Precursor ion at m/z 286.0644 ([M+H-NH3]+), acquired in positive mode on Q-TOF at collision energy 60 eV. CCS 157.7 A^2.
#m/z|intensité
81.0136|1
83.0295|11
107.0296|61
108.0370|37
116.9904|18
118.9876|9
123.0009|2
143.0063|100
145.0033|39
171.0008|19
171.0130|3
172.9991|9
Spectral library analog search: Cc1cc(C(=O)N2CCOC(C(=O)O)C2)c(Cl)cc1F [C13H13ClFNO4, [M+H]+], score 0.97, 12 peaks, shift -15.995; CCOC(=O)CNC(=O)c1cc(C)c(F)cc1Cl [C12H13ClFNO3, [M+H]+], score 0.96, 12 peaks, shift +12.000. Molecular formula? C13H16ClFN2O3. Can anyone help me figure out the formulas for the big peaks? 171.0008 C8H5ClFO+; 143.0063 C7H5ClF+; 108.0370 C7H5F+; 107.0296 C7H4F+. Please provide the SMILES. COCCN(CC(N)=O)C(=O)c1cc(C)c(F)cc1Cl.
